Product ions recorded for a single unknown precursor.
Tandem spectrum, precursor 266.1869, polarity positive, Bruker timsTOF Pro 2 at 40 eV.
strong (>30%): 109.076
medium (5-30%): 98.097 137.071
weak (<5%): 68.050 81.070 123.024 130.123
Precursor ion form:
[M+H-H2O]+
Monoisotopic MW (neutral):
283.1896
Determine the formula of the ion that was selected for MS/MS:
C14H24N3O2+
Fragment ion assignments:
137.071 C7H9N2O+; 109.076 C6H9N2+; 98.097 C6H12N+; 68.050 C4H6N+
Q: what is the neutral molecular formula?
C14H25N3O3
RDB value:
4
Proposed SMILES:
CNC(=O)C1CCCCN1CC(=O)NCC1CCOC1
Identify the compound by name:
N-methyl-1-({[(oxolan-3-yl)methyl]carbamoyl}methyl)piperidine-2-carboxamide
